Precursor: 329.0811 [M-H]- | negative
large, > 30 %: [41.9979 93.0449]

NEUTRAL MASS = 330.0884
FORMULA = C16H15ClN4O2
PRECURSOR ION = C16H14ClN4O2-
FRAGMENTS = 41.9979 CNO-
SMILES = O=C(Nc1cccnc1)NC1CC(=O)N(c2ccc(Cl)cc2)C1
INSTRUMENT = Orbitrap ID-X
COLLISION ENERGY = NCE 60%
